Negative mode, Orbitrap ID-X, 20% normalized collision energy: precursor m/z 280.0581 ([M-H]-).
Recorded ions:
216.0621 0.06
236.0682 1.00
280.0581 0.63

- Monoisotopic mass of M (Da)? 281.0664
- Neutral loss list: CO2 (carbon dioxide) to 236.0682
- Which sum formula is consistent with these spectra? C14H10F3NO2
- Notes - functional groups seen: carboxylic acid, aniline nitrogen, benzene ring, trifluoromethyl
- Compound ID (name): flufenamic acid
- Give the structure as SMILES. O=C(O)c1ccccc1Nc1cccc(C(F)(F)F)c1
